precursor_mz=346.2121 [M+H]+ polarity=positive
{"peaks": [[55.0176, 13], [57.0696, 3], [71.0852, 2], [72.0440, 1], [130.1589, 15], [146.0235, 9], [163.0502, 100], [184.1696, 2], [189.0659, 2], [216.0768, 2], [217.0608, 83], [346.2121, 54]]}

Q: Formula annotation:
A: C19H27N3O3
Q: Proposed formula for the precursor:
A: C19H28N3O3+
Q: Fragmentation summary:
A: 217.0608 C11H9N2O3+, 163.0502 C8H7N2O2+, 146.0235 C8H4NO2+, 130.1589 C8H20N+, 57.0696 C4H9+, 55.0176 C3H3O+
Q: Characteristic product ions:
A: 57.0696 = butyl cation
Q: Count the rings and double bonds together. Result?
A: 8
Q: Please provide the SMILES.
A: CCCCC(CC)CNC(=O)CCn1c(=O)[nH]c2ccccc2c1=O
Q: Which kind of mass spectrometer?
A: Orbitrap ID-X
Q: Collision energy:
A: merged NCE 15/20/30/60
